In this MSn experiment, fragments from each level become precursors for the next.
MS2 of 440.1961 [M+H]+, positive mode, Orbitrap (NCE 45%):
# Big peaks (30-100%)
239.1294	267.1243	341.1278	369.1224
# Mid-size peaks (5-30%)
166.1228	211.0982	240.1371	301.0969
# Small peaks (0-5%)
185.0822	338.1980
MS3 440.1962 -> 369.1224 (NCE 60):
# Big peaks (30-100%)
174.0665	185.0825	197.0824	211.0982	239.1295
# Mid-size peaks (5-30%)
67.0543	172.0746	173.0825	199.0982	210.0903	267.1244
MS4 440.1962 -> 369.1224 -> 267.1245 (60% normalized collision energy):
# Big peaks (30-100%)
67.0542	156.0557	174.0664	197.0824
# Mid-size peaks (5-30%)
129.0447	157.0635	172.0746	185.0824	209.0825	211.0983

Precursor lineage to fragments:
C22H27ClN7O+ -(C4H9N)-> C18H18ClN6O+ -(C3H3ClN2)-> C15H15N4O+
Predicted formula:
C22H26ClN7O
Best-matching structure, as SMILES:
O=C(C1CCCN(c2ccc3[nH]c(C4(n5cc(Cl)cn5)CC4)nc3n2)C1)N1CCCC1
